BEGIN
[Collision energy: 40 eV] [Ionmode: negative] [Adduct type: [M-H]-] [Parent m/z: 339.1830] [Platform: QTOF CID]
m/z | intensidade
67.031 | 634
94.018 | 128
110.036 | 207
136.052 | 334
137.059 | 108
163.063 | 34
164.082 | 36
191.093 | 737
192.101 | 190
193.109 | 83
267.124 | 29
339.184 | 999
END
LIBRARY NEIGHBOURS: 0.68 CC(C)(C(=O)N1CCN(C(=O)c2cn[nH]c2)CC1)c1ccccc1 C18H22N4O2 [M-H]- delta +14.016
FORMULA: C19H24N4O2
FRAGMENTS: 191.093 C9H11N4O-; 136.052 C6H6N3O-; 110.036 C4H4N3O-; 94.018 C4H2N2O-; 67.031 C3H3N2-
RDBE: 10
GROUPS: amide; benzene ring; piperidine; pyrazole
SMILES: CCC(C(=O)N1CCC(NC(=O)c2cn[nH]c2)CC1)c1ccccc1
